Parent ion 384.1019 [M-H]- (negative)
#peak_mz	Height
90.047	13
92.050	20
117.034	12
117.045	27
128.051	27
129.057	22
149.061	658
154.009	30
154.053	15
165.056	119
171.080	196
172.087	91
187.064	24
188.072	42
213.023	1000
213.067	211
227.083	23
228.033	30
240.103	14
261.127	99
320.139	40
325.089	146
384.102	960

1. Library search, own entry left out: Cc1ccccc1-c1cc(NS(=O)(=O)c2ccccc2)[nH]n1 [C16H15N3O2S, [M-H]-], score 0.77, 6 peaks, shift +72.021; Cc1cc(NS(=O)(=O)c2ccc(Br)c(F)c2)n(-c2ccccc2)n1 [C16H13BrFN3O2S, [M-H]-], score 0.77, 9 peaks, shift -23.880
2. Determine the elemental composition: C19H19N3O4S
3. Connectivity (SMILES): COC(=O)Cc1ccc(S(=O)(=O)Nc2cc(C)nn2-c2ccccc2)cc1
4. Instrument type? Bruker timsTOF Pro 2
5. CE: 40 eV
6. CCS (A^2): 193.1
